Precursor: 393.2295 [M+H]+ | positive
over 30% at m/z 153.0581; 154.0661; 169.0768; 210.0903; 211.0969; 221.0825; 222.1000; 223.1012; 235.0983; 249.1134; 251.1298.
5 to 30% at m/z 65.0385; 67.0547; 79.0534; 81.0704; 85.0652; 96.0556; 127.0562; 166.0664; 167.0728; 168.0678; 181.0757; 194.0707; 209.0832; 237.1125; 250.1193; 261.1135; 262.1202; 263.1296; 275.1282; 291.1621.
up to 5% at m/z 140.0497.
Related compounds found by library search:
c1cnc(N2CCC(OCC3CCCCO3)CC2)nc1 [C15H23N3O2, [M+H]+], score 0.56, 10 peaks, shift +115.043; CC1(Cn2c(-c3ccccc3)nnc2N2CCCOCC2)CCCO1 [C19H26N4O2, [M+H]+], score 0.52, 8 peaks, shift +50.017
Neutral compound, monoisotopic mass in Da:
392.2212
Proposed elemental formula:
C23H28N4O2
Compute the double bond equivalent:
12
List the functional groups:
benzene ring; morpholine
Inferred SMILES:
CC1CN(c2nnc(-c3cccc4ccccc34)n2CC2CCCO2)CC(C)O1
Which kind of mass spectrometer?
Bruker timsTOF Pro 2
Energy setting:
60 eV
CCS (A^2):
196.6
